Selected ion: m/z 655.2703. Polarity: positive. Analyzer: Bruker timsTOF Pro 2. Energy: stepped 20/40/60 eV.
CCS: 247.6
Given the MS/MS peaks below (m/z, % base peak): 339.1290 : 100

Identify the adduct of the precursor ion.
[2M+Na]+
Molecular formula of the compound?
C15H19F3N2O2
